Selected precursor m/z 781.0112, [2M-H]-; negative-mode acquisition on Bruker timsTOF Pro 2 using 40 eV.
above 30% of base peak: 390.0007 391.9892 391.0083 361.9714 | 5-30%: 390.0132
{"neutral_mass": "391.0102", "formula": "C15H10Cl2F3N3O2"}
